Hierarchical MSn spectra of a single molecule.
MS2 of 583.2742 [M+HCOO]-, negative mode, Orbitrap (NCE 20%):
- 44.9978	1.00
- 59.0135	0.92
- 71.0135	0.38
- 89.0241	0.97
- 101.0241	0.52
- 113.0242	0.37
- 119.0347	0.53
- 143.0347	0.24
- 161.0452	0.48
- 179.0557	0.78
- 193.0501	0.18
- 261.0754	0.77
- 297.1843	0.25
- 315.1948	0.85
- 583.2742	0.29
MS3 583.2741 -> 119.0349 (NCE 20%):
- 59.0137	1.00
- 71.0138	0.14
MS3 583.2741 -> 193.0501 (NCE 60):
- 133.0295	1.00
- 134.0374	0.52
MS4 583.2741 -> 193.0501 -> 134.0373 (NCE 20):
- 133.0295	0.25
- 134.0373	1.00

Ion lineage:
C29H43O12- -(C25H36O8)-> C4H7O4-
Q: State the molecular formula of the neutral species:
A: C28H42O10
Q: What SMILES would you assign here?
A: C1(CO)OC(OCC2=CC3C(O)C(C)CC3(OC(C)=O)C(=O)C(C)=CC3C(CC2)C3(C)C)C(O)C(O)C1O
